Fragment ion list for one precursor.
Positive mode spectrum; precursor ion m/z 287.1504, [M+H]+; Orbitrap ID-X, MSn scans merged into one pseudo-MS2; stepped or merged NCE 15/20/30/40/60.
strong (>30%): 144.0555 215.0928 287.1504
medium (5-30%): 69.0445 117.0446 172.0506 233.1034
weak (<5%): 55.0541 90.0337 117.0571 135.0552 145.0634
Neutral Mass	286.1430
Precursor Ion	C15H19N4O2+
Fragments	233.1034 C11H13N4O2+, 215.0928 C11H11N4O+, 172.0506 C9H6N3O+, 144.0555 C8H6N3+, 69.0445 C3H5N2+
Formula	C15H18N4O2
Rdbe	9
Groups	amide; pyridine; pyrazole
Smiles	CC1CCOCCN1C(=O)c1ccnc(-n2cccn2)c1
